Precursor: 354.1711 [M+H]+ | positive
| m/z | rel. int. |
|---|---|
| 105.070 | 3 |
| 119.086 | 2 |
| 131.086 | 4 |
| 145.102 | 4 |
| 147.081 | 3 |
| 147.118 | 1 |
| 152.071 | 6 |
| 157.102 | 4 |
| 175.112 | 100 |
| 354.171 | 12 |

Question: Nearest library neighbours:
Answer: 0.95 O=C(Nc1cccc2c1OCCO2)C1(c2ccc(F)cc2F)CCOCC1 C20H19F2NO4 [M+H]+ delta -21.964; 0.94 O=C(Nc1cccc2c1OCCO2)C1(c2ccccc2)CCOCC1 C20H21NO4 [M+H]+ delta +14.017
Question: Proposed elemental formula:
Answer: C21H23NO4
Question: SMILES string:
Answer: Cc1ccc(C2(C(=O)Nc3cccc4c3OCCO4)CCOCC2)cc1
Question: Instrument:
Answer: Bruker timsTOF Pro 2
Question: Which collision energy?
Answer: 20 eV
Question: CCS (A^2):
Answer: 181.1
